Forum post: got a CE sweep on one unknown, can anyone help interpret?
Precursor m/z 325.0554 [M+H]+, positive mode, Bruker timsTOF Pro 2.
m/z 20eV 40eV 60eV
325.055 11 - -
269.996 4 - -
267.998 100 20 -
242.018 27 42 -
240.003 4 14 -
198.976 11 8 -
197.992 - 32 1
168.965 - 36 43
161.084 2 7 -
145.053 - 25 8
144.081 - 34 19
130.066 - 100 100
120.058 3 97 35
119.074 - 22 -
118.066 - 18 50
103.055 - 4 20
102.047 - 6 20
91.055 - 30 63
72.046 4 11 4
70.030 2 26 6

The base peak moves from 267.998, C11H11BrNO2+, at the lowest energy to 130.066, C9H8N+, at the highest.
Best-fit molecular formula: C14H17BrN2O2. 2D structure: N(C(=O)N1CCOC(c2ccccc2Br)C1)C1CC1.
